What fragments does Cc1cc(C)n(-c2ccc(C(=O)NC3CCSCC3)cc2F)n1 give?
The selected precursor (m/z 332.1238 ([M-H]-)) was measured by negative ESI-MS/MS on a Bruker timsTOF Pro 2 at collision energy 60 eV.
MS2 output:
117.044 | 36; 128.051 | 241
142.066 | 65; 153.045 | 1000 <C10H5N2->
153.049 | 227; 154.053 | 593 <C10H6N2->
168.068 | 58 <C11H8N2->; 169.077 | 597 <C11H9N2->
189.084 | 234 <C11H10FN2->; 208.050 | 36
CCS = 188.5
